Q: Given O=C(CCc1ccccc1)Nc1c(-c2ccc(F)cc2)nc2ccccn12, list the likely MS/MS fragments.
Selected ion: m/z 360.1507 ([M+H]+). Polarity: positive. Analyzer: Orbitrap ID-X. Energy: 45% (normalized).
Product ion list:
INTENSE [>30%] at m/z 228.0933 [C13H11FN3+], 105.0697 [C8H9+].
MODERATE [5-30%] at m/z 360.1504 [C22H19FN3O+], 227.0855, 201.0823, 134.0399, 91.0541 [C7H7+].
